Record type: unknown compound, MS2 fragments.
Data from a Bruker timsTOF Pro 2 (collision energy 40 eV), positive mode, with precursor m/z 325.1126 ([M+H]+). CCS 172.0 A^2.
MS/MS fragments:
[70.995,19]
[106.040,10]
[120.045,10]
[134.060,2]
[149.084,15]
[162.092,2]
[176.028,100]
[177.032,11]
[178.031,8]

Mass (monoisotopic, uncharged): 324.1045. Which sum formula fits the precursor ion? C17H17N4OS+. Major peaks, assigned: 176.028 C8H6N3S+; 120.045 C7H6NO+. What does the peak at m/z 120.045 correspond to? C7H6NO+. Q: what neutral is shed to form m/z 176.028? C9H11NO. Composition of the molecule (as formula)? C17H16N4OS. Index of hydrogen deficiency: 12. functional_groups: aniline nitrogen, benzene ring, thiazole, pyrimidine. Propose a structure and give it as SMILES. CC1CN(Cc2csc(-c3ncccn3)n2)c2ccccc2O1.
